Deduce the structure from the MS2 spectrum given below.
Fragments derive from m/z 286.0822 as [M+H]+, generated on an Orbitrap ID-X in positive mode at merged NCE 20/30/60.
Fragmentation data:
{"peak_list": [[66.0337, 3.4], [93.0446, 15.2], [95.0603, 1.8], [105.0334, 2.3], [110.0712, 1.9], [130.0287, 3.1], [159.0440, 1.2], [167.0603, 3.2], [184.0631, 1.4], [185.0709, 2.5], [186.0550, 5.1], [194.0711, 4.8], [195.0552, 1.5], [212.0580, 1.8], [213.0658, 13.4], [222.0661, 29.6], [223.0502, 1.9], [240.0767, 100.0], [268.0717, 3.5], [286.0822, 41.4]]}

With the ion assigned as [M+H]+, the free molecule has mass 286.0822 - 1.0073 = 285.0749.
16 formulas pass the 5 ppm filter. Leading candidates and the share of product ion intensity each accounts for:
C14H11N3O4 -0.1 ppm, 100%
C11H15ClF3NO2 +2.0 ppm, 52%
C9H12ClN7O2 +2.9 ppm, 25%
C8H12N7O3P +3.5 ppm, 32%
Assigning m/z 222.0661 as C13H8N3O+ works for C14H11N3O4; the same peak has no subformula in C11H15ClF3NO2.
C14H11N3O4 accounts for the largest share of fragment intensity and is selected (-0.1 ppm, RDBE 11).
Interpretation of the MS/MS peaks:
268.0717 C14H10N3O3+, loss of water (H2O)
240.0767 C13H10N3O2+, loss of formic acid (or H2O + CO) (CH2O2)
222.0661 C13H8N3O+, loss of CH4O3
194.0711 C12H8N3+, loss of C2H4O4
186.0550 C11H8NO2+, loss of C3H4N2O2
93.0446 C5H5N2+, loss of C9H7NO4
66.0337 C4H4N+, loss of C10H8N2O4
Fragment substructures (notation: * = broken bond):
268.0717 *C(=O)C(Cc1cnc[nH]1)N1C(=O)c2ccccc2C1=O
240.0767 *C(Cc1cnc[nH]1)N1C(=O)c2ccccc2C1=O
93.0446 *C(*)Cc1cnc[nH]1
Taken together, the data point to phathalic-anhydride L-histidine (C14H11N3O4; O=C(O)C(Cc1cnc[nH]1)N1C(=O)c2ccccc2C1=O).
What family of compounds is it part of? Amino acids, peptides, and analogues
